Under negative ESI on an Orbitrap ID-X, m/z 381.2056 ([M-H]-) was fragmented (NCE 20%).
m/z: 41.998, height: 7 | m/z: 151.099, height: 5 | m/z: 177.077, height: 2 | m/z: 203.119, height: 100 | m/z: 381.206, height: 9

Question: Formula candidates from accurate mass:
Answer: C19H39ClOS2 (-0.5 ppm), C11H28FN10O2P (+2.7 ppm), C20H26N6O2 (+3.0 ppm), C12H27F5N6O2 (+3.4 ppm), C17H30ClF3N4 (+4.6 ppm); 28 CHNOPSFCl formulas within 5 ppm
Question: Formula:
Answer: C20H26N6O2
Question: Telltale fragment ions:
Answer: 41.998 = cyanate
Question: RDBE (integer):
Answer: 11
Question: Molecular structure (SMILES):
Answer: C1CCCC(=O)N1Cc1cccc(NC(=O)NC2CCc3nnc(C)n3C2)c1
